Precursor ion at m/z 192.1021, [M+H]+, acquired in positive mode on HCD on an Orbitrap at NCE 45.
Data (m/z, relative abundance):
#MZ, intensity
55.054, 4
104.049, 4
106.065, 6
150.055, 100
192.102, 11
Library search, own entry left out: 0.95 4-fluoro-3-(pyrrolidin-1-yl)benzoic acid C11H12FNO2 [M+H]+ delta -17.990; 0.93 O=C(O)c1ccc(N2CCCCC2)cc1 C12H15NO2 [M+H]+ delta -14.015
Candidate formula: C11H13NO2
Rings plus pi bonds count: 6
Key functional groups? carboxylic acid; aniline nitrogen; benzene ring; pyrrolidine
Annotated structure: O=C(O)c1cccc(N2CCCC2)c1
